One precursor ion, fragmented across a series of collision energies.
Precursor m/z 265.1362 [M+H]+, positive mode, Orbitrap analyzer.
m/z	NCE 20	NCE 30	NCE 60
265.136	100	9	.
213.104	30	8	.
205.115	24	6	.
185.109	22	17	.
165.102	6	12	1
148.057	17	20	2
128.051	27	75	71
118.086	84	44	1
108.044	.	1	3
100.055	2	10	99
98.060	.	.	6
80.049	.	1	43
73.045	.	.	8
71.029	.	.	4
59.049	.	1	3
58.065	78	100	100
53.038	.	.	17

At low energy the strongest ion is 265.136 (C11H19F2N2O3+), but at high energy 58.065 (C3H8N+) outgrows it.
- Write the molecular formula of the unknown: C11H18F2N2O3
- Translate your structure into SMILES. C1NCCC(C(=O)NC(CC)C(=O)OC)C1(F)F
